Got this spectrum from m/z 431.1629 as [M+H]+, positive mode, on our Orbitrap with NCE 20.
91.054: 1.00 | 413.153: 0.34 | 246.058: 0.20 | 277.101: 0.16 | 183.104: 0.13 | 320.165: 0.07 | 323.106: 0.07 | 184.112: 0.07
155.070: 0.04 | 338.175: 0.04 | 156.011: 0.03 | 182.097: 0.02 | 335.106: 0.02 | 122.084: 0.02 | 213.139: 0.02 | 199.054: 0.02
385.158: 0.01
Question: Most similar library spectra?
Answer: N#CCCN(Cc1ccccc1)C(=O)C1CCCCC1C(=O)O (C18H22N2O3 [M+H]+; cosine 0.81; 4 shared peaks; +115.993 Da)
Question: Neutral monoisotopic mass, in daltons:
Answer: 430.1562
Question: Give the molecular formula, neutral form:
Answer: C22H26N2O5S
Question: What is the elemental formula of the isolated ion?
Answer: C22H27N2O5S+
Question: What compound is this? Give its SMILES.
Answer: CN(Cc1ccccc1)S(=O)(=O)c1ccc(NC(=O)C2CCCCC2C(=O)O)cc1
